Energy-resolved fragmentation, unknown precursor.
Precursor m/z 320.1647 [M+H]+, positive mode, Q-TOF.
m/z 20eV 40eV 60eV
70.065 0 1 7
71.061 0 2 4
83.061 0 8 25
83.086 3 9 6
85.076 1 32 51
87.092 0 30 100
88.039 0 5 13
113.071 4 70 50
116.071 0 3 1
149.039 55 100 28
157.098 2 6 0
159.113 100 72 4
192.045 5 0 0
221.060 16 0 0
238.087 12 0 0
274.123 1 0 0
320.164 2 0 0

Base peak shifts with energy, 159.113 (C7H15N2O2+) first, then 87.092 (C4H11N2+) at the top of the ramp.
Fragments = 238.087 C7H16N3O4S+, 221.060 C7H13N2O4S+, 159.113 C7H15N2O2+, 113.071 C5H9N2O+, 88.039 C3H6NO2+, 87.092 C4H11N2+, 85.076 C4H9N2+, 83.061 C4H7N2+
Formula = C13H25N3O4S
Smiles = CCOC(=O)N1CCN(S(=O)(=O)NC2CCCCC2)CC1
Name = ethyl 4-(cyclohexylsulfamoyl)piperazine-1-carboxylate
